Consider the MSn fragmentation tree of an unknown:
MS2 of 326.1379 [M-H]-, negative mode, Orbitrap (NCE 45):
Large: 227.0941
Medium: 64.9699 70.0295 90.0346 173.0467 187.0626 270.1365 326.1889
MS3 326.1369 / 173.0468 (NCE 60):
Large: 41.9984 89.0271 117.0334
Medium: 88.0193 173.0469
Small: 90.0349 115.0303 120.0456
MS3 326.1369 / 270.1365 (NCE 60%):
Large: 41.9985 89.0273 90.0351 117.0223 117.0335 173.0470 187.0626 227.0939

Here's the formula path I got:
C15H16N7O2-, minus C7H11N3O gives C8H5N4O-
C15H16N7O2-, minus CN2O gives C14H16N5O-
Assigned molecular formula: C15H17N7O2. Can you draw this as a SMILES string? O=C(c1ccc2n[nH]nc2c1)N1CCCC(n2cc(CO)nn2)C1.
